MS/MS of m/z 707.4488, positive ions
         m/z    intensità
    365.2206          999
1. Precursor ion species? [2M+Na]+
2. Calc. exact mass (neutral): 342.2307
3. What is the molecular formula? C21H30N2O2
4. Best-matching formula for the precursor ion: C42H60N4NaO4+
5. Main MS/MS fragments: 365.2206 C21H30N2NaO2+
6. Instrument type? Bruker timsTOF Pro 2
7. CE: stepped 20/40/60 eV
8. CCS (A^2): 282.8
